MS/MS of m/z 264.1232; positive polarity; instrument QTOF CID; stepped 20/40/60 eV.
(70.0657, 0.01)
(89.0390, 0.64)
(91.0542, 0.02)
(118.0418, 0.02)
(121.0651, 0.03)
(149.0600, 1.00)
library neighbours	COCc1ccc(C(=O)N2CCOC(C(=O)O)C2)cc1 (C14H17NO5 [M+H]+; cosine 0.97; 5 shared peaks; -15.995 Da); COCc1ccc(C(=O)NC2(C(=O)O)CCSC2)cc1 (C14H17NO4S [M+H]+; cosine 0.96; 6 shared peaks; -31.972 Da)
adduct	[M+H]+
candidate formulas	C14H17NO4 (+0.6 ppm), C12H19F2NOS (+1.5 ppm), C7H14FN7O3 (+6.5 ppm); 15 CHNOPSFCl formulas within 10 ppm
formula	C14H17NO4
fragments	149.0600 C9H9O2+, 121.0651 C8H9O+, 89.0390 C7H5+
rdbe	7
name	(2R)-1-[4-(methoxymethyl)benzoyl]pyrrolidine-2-carboxylic acid
smiles	COCc1ccc(C(=O)N2CCCC2C(=O)O)cc1
